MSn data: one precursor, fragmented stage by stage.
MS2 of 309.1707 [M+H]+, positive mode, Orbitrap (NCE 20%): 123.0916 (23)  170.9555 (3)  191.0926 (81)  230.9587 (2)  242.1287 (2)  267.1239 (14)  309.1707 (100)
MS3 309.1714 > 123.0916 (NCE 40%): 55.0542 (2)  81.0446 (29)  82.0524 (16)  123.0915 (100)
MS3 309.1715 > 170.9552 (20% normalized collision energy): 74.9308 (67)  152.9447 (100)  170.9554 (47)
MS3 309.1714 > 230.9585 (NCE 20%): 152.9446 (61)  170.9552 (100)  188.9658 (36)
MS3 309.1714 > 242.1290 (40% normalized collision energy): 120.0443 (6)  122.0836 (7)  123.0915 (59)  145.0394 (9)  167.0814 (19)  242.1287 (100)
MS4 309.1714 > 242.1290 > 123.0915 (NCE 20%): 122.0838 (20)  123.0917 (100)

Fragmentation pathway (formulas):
C18H21N4O+ -(C11H10N2O)-> C7H11N2+
Formula: C18H20N4O
Smiles: CC(Cc1noc(-c2cnc3n2CCCC3)n1)c1ccccc1
